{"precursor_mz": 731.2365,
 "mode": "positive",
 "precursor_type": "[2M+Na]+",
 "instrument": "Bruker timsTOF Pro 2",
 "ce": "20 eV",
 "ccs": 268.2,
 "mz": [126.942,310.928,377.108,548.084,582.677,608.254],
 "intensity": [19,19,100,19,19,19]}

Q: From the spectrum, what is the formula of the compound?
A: C16H22N2O5S
